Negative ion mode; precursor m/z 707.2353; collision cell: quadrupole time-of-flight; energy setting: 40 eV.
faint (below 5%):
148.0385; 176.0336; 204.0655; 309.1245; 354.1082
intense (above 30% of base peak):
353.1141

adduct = [2M-H]-
formula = C19H18N2O5
name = 3-{[2-(2-methyl-3-oxo-3,4-dihydro-2H-1,4-benzoxazin-4-yl)acetamido]methyl}benzoic acid
smiles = CC1Oc2ccccc2N(CC(=O)NCc2cccc(C(=O)O)c2)C1=O
